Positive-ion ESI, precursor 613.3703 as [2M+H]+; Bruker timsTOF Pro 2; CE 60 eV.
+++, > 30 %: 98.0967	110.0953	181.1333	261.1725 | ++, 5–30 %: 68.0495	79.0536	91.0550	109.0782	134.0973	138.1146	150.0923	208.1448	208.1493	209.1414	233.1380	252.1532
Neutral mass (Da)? 306.1804
Molecular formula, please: C14H22N6O2
Can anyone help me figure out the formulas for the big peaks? 209.1414 C10H17N4O+, 208.1448 C11H18N3O+, 181.1333 C10H17N2O+, 110.0953 C7H12N+, 98.0967 C6H12N+, 91.0550 C7H7+, 79.0536 C6H7+, 68.0495 C4H6N+
RDBE: 7
What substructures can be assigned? alcohol, secondary amine
What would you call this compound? {1-[(1R,2S)-2-{[(3-ethyl-1,2,4-oxadiazol-5-yl)methyl]amino}cyclohexyl]-1H-1,2,3-triazol-4-yl}methanol
Please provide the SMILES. CCc1noc(CNC2CCCCC2n2cc(CO)nn2)n1
